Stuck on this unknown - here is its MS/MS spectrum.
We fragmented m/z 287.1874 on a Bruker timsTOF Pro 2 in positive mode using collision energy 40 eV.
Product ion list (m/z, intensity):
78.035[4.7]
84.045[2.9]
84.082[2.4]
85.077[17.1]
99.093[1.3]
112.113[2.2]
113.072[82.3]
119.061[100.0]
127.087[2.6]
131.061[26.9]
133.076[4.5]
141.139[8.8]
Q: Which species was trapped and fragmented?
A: [M+H]+
Q: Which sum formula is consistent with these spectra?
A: C16H22N4O
Q: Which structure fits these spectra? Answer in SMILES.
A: CC(C)CC1C(=O)NCCN1Cc1cnc2ccccn12
Q: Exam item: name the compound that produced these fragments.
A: 4-({imidazo[1,2-a]pyridin-3-yl}methyl)-3-(2-methylpropyl)piperazin-2-one
